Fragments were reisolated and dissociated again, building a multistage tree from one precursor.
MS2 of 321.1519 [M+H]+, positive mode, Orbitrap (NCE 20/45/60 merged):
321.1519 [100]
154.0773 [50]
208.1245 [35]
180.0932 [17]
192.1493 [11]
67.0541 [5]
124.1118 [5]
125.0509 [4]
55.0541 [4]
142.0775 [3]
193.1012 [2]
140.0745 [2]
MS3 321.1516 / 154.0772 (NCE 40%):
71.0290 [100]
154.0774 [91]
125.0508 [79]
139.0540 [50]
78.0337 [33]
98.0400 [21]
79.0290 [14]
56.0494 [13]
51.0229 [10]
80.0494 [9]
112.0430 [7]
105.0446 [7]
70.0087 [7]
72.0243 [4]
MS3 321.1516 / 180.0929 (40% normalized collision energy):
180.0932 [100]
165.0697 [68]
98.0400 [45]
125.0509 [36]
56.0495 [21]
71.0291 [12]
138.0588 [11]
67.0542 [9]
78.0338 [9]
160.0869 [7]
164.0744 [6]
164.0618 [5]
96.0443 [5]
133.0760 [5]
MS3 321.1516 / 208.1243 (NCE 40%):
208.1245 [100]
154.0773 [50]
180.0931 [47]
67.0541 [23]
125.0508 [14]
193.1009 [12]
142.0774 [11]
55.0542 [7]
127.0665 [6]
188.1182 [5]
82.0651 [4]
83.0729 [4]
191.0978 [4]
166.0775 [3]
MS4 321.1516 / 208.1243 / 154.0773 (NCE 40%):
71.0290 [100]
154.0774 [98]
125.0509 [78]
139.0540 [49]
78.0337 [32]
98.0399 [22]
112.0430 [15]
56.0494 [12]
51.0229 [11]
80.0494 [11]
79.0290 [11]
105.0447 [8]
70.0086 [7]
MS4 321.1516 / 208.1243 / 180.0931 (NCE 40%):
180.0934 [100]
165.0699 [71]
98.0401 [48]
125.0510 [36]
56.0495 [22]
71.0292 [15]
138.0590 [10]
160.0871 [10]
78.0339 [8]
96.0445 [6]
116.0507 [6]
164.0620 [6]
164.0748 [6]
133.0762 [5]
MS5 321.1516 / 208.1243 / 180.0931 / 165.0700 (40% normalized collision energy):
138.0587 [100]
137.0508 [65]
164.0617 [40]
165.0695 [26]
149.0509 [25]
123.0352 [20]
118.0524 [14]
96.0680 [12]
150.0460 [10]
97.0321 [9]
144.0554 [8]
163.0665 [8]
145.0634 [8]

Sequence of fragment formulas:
C16H19F2N4O+, minus C9H10FNO gives C7H9FN3+
C16H19F2N4O+, minus C7H8FNO gives C9H11FN3+
C16H19F2N4O+, minus C5H4FNO gives C11H15FN3+, minus C4H6 gives C7H9FN3+
C16H19F2N4O+, minus C5H4FNO gives C11H15FN3+, minus C2H4 gives C9H11FN3+, minus CH3 gives C8H8FN3+
Elemental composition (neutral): C16H18F2N4O
SMILES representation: c1(OCC2CCN(c3ncnc(CC)c3F)C2)ccc(F)cn1
